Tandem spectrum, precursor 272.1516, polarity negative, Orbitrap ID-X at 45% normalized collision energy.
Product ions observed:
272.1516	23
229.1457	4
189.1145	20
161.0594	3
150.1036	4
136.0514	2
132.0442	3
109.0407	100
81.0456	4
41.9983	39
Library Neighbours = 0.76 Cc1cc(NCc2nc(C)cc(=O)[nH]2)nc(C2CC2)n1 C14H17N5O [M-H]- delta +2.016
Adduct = [M-H]-
Candidate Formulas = C14H19N5O (-0.3 ppm), C6H21ClFN9 (-1.4 ppm), C9H19F4N5 (+4.5 ppm), C11H20FN5O2 (-4.5 ppm), C13H23NO5 (+4.6 ppm); 6 CHNOPSFCl formulas within 5 ppm
Formula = C14H19N5O
Fragments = 150.1036 C8H12N3-; 109.0407 C5H5N2O-; 81.0456 C4H5N2-; 41.9983 CNO-
Diagnostic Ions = 41.9983 = cyanate
Groups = pyrimidine
Smiles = Cc1cc(=O)[nH]c(CNc2cc(CC(C)C)ncn2)n1
